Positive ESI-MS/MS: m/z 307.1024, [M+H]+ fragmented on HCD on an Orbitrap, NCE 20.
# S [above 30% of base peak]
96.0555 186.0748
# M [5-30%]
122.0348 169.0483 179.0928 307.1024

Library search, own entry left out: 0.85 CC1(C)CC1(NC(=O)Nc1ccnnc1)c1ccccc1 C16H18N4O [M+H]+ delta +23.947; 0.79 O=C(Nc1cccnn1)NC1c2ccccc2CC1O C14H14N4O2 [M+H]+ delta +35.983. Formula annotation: C14H15FN4OS. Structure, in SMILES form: O=C(NCCCSc1ccc(F)cc1)Nc1ncccn1.
